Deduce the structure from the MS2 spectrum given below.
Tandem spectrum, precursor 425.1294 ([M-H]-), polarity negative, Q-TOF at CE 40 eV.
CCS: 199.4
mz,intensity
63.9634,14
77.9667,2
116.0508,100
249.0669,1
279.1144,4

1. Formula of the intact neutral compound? C21H22N4O4S
2. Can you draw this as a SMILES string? c1c(OC)cc(C(NS(=O)(=O)Cc2ccc(C#N)cc2)c2nccn2C)cc1OC
